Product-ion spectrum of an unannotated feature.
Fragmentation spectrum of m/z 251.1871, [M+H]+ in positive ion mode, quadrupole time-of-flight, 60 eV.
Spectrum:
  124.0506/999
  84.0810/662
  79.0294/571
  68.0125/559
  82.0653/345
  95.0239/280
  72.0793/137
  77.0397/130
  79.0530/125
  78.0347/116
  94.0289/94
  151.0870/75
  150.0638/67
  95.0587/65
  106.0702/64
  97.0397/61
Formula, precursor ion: C13H23N4O+. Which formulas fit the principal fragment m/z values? 124.0506 C5H6N3O+, 95.0239 C4H3N2O+, 84.0810 C5H10N+, 82.0653 C5H8N+, 79.0294 C4H3N2+. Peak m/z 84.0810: C5H10N+. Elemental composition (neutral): C13H22N4O. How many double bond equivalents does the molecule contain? 5. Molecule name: 1-(6-ethoxypyrimidin-4-yl)-N,N,2-trimethylpyrrolidin-3-amine. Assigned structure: CCOc1cc(N2CCC(N(C)C)C2C)ncn1.
